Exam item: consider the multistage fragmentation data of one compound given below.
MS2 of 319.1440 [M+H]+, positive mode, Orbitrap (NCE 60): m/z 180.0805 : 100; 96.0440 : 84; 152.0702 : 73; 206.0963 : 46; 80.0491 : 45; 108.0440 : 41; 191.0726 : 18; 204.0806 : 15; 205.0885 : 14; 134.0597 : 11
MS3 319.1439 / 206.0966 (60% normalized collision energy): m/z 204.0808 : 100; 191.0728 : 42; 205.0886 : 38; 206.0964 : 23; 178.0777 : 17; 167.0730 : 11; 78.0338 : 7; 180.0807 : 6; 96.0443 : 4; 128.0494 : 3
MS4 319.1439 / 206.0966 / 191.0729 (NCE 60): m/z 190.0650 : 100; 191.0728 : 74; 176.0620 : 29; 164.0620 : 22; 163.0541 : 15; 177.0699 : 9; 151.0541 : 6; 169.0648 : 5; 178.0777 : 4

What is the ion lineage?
C20H19N2O2+, minus C5H7NO2 gives C15H12N+, minus CH3 gives C14H9N+
{"formula": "C20H18N2O2", "smiles": "OC(COc1ccccn1)Cn1c2ccccc2c2ccccc21"}
